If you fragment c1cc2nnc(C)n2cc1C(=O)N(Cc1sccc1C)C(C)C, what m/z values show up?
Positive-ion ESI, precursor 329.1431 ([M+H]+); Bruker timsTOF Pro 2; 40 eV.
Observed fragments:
203.0930 | 100 (C10H11N4O+)
219.1245 | 74 (C11H15N4O+)
111.0266 | 63 (C6H7S+)
162.0665 | 57 (C8H8N3O+)
177.0774 | 55 (C8H9N4O+)
217.1087 | 44 (C11H13N4O+)
134.0702 | 27 (C7H8N3+)
133.0637 | 26
148.0873 | 19
189.0773 | 19 (C9H9N4O+)
176.0824 | 16
132.0562 | 12 (C7H6N3+)
108.0563 | 8
255.0470 | 7 (C13H9N3OS+)
202.0854 | 7 (C10H10N4O+)
160.0508 | 7 (C8H6N3O+)
Collision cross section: 176.2
